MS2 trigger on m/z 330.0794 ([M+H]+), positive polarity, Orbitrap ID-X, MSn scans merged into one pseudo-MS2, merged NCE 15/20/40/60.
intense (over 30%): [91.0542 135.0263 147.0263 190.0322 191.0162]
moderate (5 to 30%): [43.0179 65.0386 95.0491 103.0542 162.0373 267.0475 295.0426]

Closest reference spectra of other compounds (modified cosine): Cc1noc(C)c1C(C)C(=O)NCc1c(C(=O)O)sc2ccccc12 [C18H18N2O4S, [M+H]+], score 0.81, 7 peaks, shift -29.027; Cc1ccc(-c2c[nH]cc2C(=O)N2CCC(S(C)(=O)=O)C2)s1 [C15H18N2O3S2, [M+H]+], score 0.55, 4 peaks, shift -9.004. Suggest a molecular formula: C17H15NO4S. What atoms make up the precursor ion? C17H16NO4S+. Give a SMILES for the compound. Cc1ccc(CC(=O)NCc2c(C(=O)O)sc3ccccc23)o1.
